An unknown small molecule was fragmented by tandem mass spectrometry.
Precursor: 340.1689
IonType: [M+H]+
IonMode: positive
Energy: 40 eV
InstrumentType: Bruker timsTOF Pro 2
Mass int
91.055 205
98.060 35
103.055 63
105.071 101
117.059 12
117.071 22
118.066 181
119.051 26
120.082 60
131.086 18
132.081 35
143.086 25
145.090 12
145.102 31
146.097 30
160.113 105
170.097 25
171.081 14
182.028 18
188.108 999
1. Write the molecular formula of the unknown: C16H25N3O3S
2. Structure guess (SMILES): CC(C)N(C)S(=O)(=O)NCc1ccc(CN2CCCC2=O)cc1
